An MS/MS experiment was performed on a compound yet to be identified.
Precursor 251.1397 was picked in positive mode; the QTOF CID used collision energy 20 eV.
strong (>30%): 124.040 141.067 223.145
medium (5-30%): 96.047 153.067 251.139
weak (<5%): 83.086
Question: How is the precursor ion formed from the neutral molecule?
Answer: [M+H-H2O]+
Question: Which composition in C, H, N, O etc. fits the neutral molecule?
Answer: C13H20N2O4
Question: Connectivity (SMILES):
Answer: C(C)C(CC)(CNC(=O)c1oc(C)nc1C)C(=O)O
Question: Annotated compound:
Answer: 2-{[(2,4-dimethyl-1,3-oxazol-5-yl)formamido]methyl}-2-ethylbutanoic acid
